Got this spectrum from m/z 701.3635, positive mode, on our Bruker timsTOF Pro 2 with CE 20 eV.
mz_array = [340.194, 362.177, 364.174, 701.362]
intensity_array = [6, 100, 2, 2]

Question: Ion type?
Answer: [2M+Na]+
Question: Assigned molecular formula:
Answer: C18H29NO3S
